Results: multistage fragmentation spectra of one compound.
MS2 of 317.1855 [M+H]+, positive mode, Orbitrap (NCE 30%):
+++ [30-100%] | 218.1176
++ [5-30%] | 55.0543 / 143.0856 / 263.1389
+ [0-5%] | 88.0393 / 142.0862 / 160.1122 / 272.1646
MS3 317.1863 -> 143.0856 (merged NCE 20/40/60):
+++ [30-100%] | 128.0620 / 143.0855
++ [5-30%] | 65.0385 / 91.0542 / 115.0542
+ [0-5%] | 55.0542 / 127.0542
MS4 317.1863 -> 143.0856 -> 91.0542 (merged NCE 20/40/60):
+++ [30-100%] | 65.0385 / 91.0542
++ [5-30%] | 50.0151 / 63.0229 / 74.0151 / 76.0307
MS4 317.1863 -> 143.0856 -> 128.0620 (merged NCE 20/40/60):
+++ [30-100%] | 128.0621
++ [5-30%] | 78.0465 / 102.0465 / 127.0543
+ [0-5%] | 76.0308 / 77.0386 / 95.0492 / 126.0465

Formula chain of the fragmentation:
C18H25N2O3+ -(C7H14N2O3)-> C11H11+ -(C4H4)-> C7H7+
C18H25N2O3+ -(C7H14N2O3)-> C11H11+ -(CH3)-> C10H8+
{"formula": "C18H24N2O3", "smiles": "NC(=O)C1(c2ccccc2)CCN(C(=O)COCC2CC2)CC1"}
